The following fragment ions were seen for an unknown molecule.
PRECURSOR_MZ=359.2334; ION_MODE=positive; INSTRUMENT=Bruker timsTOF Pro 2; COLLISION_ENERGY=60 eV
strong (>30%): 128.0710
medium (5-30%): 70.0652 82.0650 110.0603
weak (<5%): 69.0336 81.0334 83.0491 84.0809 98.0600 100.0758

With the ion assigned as [M+H]+, the free molecule has mass 359.2334 - 1.0073 = 358.2261.
Taking C21H30N2O3 from the 29 candidates at 10 ppm (+1.3 ppm error, RDBE 8).
Subformula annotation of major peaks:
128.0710 C6H10NO2+, loss of C15H21NO
110.0603 C6H8NO+, loss of C15H23NO2
83.0491 C5H7O+, loss of C16H24N2O2
82.0650 C5H8N+, loss of C16H23NO3
70.0652 C4H8N+, loss of C17H23NO3; pyrrolinium (proline/pyrrolidine immonium)
Fragment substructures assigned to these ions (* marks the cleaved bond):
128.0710 *CN1CCC(C(=O)O)C1
70.0652 *C1CCN(*)C1
The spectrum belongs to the C21H30N2O3 compound C1CN(CC(=O)N2CCC(CCc3ccc(C)cc3)CC2)CC1C(=O)O.
